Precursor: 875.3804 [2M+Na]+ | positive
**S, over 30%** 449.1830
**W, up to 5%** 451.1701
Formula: C19H30N4O5S
Fragments: 449.1830 C19H30N4NaO5S+
Rdbe: 7
Instrument: Bruker timsTOF Pro 2
Collision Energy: 40 eV
